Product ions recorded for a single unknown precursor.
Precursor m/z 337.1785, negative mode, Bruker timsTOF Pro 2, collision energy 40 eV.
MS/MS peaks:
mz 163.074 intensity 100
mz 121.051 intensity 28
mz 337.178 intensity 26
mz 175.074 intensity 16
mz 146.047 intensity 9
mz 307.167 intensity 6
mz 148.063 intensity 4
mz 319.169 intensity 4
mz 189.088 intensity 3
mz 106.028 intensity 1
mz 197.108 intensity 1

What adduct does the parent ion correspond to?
[M-H]-
Identify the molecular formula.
C18H22N6O
Structure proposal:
Cn1ncc2c(N)nc(N3CCC(c4ccccc4)C(CO)C3)nc21
